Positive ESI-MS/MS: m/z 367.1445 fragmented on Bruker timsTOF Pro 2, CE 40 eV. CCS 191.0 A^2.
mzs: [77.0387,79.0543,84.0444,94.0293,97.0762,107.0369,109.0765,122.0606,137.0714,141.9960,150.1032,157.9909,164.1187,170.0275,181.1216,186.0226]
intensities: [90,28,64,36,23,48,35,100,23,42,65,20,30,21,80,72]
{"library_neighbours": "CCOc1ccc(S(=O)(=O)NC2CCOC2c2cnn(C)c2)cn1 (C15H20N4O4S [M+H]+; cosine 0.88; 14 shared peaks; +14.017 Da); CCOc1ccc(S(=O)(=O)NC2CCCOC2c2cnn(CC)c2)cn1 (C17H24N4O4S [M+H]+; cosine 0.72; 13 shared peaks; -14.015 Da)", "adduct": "[M+H]+", "formula": "C16H22N4O4S", "precursor_ion": "C16H23N4O4S+", "smiles": "CCOc1ccc(S(=O)(=O)NC2CCOC2c2cnn(CC)c2)cn1"}
